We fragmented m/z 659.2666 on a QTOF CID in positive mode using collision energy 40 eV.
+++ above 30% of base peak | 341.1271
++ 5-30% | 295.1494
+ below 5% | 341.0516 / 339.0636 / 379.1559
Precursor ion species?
[2M+Na]+
Neutral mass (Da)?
318.1380
Assigned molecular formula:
C17H19FN2O3
Major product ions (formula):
341.1271 C17H19FN2NaO3+
What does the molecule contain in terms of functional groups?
amide, lactam, benzene ring, furan, aryl fluoride
Elucidated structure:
Cc1c(CNC(=O)C2CCN(C)C(=O)C2)oc2ccc(F)cc12
